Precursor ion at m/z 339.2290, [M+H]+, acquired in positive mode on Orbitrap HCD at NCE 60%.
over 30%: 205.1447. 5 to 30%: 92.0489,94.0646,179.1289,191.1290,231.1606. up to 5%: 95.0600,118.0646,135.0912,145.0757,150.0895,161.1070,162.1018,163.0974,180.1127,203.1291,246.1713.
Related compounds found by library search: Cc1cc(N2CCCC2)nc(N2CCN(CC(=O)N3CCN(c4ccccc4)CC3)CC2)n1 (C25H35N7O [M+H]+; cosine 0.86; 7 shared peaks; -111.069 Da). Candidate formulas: C19H26N6 (-0.5 ppm), C21H29F3 (-1.2 ppm), C18H36ClFS (+2.1 ppm), C18H30F4O (-4.6 ppm); 12 CHNOPSFCl formulas within 5 ppm. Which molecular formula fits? C19H26N6. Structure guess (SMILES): Cc1cc(N2CCCC2)nc(N2CCN(Cc3cccnc3)CC2)n1.
